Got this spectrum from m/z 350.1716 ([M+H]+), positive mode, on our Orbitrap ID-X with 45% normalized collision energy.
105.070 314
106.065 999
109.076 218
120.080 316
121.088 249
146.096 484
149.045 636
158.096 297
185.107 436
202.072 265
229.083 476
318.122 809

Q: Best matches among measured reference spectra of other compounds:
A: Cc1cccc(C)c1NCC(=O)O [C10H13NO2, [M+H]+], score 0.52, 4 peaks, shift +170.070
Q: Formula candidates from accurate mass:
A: C18H19N7O (-2.2 ppm), C14H27ClF3NO3 (+3.3 ppm), C16H28ClNO5 (-3.7 ppm); 26 CHNOPSFCl formulas within 5 ppm
Q: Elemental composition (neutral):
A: C18H19N7O
Q: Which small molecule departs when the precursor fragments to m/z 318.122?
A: CH6N
Q: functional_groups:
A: benzene ring, pyrazole, pyrimidine
Q: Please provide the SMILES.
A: Cc1ccc(C)c(-n2ncc(Nc3nc4c(cnn4C)c(=O)[nH]3)c2C)c1
